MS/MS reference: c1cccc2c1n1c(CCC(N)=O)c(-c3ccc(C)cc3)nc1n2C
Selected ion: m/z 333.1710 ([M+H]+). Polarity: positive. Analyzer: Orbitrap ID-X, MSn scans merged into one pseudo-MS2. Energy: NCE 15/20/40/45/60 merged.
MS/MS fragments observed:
strong (>30%): 258.103 274.134 333.171
medium (5-30%): 129.070 243.079 244.087 257.095 259.111
